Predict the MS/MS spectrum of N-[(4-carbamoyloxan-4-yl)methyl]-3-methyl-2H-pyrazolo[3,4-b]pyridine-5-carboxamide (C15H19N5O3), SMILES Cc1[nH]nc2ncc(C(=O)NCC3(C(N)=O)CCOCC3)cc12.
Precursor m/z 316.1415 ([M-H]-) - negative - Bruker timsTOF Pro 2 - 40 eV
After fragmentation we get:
187.0625	100
128.0720	57
110.0612	49
132.0567	22
126.0555	21
298.1313	21
108.0459	16
131.0491	13
Ion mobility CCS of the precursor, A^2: 180.9
